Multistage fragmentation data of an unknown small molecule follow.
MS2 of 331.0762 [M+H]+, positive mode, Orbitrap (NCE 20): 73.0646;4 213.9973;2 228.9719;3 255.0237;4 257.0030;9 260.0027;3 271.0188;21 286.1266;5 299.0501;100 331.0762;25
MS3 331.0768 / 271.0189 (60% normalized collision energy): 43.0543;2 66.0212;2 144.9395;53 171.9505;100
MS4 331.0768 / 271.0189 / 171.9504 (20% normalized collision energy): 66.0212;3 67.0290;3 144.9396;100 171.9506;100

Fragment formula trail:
C12H20BrN4O2+, minus C3H8O gives C9H12BrN4O+, minus C5H9NO gives C4H3BrN3+
formula: C12H19BrN4O2
smiles: COCCCNC(=O)c1nc(NC(C)C)ncc1Br
